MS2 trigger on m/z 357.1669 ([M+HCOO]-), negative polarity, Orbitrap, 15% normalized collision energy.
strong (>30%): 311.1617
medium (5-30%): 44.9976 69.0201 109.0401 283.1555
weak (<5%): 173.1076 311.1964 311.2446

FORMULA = C16H20N6O
SMILES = CC(C)n1ccc2c(NC(=O)CCCn3cnnn3)cccc21
